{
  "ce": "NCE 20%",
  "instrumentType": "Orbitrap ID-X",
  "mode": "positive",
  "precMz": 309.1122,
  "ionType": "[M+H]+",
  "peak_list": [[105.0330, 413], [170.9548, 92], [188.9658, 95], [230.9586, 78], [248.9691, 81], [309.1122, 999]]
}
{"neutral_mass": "308.1049", "formula": "C19H16O4", "precursor_ion": "C19H17O4+", "groups": "ester, benzene ring", "smiles": "CCc1cc2c(C)cc(=O)oc2cc1OC(=O)c1ccccc1"}
